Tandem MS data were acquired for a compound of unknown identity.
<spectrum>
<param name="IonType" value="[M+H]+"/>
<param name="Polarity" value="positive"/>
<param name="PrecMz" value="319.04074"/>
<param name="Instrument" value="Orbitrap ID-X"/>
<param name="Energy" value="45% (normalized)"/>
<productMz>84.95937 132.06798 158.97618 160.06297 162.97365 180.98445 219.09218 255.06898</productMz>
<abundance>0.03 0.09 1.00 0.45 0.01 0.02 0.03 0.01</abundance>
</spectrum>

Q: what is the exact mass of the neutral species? 318.0327
Which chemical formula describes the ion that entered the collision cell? C16H13Cl2N2O+
Lost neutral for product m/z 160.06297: C7H5Cl2
Molecular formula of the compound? C16H12Cl2N2O
RDBE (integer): 11
List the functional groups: benzene ring, aryl chloride
What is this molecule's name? 1-(2,6-dichlorobenzyl)-3-methyl-2(1H)-quinoxalinone
What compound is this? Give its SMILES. Cc1nc2ccccc2n(Cc2c(Cl)cccc2Cl)c1=O
